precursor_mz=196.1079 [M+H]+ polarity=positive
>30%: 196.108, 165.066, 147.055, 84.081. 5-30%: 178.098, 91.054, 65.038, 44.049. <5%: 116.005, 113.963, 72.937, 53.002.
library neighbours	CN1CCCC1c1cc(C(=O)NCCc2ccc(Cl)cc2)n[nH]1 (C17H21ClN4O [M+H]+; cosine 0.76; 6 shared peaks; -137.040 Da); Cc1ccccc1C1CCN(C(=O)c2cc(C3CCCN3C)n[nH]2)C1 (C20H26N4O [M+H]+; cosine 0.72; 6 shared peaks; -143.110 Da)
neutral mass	195.1008
candidate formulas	C9H13N3O2 (-0.8 ppm)
formula	C9H13N3O2
precursor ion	C9H14N3O2+
fragments	178.098 C9H12N3O+; 165.066 C8H9N2O2+; 147.055 C8H7N2O+; 84.081 C5H10N+; 65.038 C5H5+; 44.049 C2H6N+
rdbe	5
groups	carboxylic acid, tertiary amine, pyrrolidine, pyrazole
smiles	CN1CCCC1c1cc(C(=O)O)n[nH]1
instrument	Orbitrap ID-X
collision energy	merged NCE 20/30/45/60
